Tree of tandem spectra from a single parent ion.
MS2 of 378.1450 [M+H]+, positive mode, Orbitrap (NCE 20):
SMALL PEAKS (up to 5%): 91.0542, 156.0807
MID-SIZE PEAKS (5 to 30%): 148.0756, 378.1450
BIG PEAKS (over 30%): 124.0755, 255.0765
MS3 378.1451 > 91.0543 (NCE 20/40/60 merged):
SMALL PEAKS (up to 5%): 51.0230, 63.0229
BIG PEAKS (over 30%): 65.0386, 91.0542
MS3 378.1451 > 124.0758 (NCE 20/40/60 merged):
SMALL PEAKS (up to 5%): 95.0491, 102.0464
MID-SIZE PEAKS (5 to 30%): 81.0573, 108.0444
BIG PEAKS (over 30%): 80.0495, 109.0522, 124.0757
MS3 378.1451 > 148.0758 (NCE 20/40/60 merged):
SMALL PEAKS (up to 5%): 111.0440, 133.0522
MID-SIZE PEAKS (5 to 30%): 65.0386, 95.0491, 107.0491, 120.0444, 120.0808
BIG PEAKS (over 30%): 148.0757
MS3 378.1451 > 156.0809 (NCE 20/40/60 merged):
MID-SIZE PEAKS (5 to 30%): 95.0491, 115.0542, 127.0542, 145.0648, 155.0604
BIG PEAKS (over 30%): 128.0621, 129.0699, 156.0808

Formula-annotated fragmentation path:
C21H20N3O4+ -(C14H13N3O4)-> C7H7+
C21H20N3O4+ -(C14H10N2O3)-> C7H10NO+
C21H20N3O4+ -(C12H10N2O3)-> C9H10NO+
Which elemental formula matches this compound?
C21H19N3O4
Report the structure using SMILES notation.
CN1C(=O)C(NC(=O)c2cc(Cc3ccccc3)on2)COc2ccccc21
